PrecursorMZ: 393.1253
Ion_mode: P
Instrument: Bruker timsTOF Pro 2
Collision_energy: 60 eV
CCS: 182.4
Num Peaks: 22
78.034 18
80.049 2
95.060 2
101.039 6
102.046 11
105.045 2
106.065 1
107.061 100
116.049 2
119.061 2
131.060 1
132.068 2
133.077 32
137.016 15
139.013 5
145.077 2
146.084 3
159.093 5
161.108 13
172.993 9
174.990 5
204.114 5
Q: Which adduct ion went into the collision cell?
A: [M+H]+
Q: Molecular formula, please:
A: C19H22Cl2N4O
Q: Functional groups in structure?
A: aniline nitrogen, urea, benzene ring, pyridine, piperidine, aryl chloride
Q: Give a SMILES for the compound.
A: C1(NC(=O)NC(C)c2ccc(Cl)c(Cl)c2)CCN(c2ccccn2)CC1
Q: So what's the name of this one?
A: 1-[1-(3,4-dichlorophenyl)ethyl]-3-[1-(pyridin-2-yl)piperidin-4-yl]urea
